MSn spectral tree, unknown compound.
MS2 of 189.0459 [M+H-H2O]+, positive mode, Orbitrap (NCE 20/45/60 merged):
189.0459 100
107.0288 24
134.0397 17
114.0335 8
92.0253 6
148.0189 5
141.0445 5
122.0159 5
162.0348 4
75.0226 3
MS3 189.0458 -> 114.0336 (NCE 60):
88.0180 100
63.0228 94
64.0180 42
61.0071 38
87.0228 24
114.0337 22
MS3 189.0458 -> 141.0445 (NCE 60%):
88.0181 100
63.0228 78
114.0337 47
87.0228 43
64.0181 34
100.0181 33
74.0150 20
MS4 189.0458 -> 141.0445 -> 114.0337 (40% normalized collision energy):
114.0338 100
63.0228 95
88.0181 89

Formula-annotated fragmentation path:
C10H6FN2O+ -(CHFO)-> C9H5N2+ -(CHN)-> C8H4N+
1. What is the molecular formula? C10H7FN2O2
2. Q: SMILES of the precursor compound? OC(=O)c1c(F)cccc1-n1cccn1
